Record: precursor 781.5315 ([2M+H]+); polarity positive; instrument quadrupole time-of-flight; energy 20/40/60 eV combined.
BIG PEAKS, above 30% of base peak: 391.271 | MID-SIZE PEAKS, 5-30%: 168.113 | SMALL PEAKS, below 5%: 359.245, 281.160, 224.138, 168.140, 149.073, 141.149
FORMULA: C21H34N4O3
SMILES: COCCN1C(=O)CC(C(=O)N(C)C2CCC(C)(C)CC2)C1c1nccn1C
